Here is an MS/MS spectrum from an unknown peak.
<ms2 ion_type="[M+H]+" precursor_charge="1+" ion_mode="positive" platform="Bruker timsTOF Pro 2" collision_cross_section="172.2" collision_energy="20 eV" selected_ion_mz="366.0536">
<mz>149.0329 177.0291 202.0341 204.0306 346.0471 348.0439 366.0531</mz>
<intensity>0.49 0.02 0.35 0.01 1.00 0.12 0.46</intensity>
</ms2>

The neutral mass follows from [M+H]+ as 366.0536 - 1.0073 = 365.0463 Da.
Elemental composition C13H11F4N3O3S (+1.6 ppm, RDBE 8), picked from 139 formulas within 10 ppm.
Major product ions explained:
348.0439 C13H10F4N3O2S+, loss of water (H2O)
346.0471 C13H11F3N3O3S+, loss of hydrogen fluoride (FH)
Final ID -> CS(=O)(=O)c1ccc(F)c(NC(=O)Cn2ccc(C(F)(F)F)n2)c1 | C13H11F4N3O3S
